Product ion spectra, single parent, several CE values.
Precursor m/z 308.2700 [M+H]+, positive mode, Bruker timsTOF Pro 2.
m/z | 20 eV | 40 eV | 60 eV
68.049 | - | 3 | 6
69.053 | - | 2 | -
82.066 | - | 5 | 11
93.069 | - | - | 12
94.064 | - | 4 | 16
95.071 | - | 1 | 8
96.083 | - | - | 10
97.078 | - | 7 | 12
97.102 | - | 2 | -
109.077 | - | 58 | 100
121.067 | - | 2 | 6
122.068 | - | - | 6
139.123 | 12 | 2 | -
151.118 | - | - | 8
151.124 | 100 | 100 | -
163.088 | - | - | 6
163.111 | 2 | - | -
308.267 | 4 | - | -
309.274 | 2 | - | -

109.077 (C6H9N2+) becomes the base peak at high energy, while 151.124 (C9H15N2+) holds that role at low energy.
1. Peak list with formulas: 151.124 C9H15N2+; 139.123 C8H15N2+; 109.077 C6H9N2+; 97.078 C5H9N2+; 94.064 C6H8N+; 93.069 C7H9+; 82.066 C5H8N+
2. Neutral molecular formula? C18H33N3O
3. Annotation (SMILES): CCCn1nc(C)c(CNCC2CCOC2C(C)(C)C)c1C
